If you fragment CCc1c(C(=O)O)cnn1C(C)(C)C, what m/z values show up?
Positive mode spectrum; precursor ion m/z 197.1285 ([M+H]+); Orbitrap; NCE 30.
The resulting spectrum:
[57.070, 5] <C4H9+>;
[97.076, 6] <C5H9N2+>;
[107.000, 2] <C5HNO2+>;
[109.076, 48] <C6H9N2+>;
[141.066, 30] <C6H9N2O2+>;
[155.081, 100] <C7H11N2O2+>;
[197.129, 15] <C10H17N2O2+>
